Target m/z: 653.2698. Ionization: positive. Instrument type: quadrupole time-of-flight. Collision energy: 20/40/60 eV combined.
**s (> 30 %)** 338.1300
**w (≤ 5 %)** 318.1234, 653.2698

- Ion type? [2M+Na]+
- Formula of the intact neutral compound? C14H19F2N3O3
